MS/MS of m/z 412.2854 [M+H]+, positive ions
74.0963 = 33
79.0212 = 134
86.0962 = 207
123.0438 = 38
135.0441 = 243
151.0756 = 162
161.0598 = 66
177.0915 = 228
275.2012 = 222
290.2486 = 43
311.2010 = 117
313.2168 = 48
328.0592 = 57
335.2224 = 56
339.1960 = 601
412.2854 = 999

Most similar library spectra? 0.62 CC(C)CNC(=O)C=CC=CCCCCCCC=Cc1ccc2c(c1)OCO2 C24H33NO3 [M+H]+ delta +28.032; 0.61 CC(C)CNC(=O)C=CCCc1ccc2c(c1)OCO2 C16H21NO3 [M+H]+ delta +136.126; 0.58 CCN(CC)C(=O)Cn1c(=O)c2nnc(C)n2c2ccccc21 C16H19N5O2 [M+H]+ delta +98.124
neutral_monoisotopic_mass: 411.2773
Chemical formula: C26H37NO3
For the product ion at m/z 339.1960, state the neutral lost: C4H11N
Output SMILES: N(CC(C)C)C(=O)C=CC=CCCCCCCCCC=Cc1ccc2c(c1)OCO2
What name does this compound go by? Brachystamide b
From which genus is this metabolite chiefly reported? Piper
Instrument: Orbitrap ID-X
Collision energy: NCE 20%
